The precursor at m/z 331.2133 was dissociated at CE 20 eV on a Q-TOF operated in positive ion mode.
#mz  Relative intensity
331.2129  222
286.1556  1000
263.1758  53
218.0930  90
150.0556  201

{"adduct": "[M+H]+", "neutral_mass": "330.2056", "candidate_formulas": "C11H26N10S (-0.7 ppm), C18H26N4O2 (+1.4 ppm), C15H30ClF3N2 (+3.2 ppm), C12H28F2N4O4 (-5.6 ppm), C18H31FO2S (+9.5 ppm); 20 CHNOPSFCl formulas within 10 ppm", "formula": "C18H26N4O2", "precursor_ion": "C18H27N4O2+", "fragments": "286.1556 C16H20N3O2+, 263.1758 C15H23N2O2+, 218.0930 C11H12N3O2+", "rdbe": "8", "groups": "amide, tertiary amine, furan, pyrazole", "smiles": "CN(C)CCN(C(=O)c1ccc(Cn2cccn2)o1)C1CCCC1"}
